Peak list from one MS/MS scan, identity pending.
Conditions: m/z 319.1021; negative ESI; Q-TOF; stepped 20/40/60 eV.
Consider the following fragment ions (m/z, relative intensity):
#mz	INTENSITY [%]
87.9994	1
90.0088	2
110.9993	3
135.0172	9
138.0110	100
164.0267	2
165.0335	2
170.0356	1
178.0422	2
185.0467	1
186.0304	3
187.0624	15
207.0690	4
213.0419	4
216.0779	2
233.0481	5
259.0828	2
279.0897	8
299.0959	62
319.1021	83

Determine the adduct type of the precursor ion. [M-H]-
Top-ranked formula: C12H15F3N4O3
Suggested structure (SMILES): CCOC(=O)N1CCC(NC(=O)c2nc[nH]c2C(F)(F)F)C1
